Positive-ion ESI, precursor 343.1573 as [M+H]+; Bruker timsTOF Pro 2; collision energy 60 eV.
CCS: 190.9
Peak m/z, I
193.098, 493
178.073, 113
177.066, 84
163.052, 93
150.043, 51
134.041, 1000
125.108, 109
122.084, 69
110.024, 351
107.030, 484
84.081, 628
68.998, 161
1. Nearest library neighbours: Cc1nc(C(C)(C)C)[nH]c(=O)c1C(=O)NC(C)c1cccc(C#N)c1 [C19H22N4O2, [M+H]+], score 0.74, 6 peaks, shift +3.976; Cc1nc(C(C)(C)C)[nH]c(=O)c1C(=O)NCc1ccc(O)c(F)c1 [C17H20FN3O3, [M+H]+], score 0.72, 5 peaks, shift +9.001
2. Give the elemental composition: C18H19FN4O2
3. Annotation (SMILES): Cc1nc(C(C)(C)C)[nH]c(=O)c1C(=O)NCc1ccc(C#N)cc1F
